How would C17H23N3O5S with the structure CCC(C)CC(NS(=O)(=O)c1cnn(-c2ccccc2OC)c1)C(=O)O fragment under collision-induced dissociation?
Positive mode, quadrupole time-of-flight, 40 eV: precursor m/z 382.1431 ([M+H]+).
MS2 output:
91.0549 21 C7H7+
100.1128 12 C6H14N+
115.0551 33
121.0532 26
134.0611 100
173.0717 67 C10H9N2O+
175.0850 13 C10H11N2O+
237.0333 40 C10H9N2O3S+
Collision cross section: 194.5
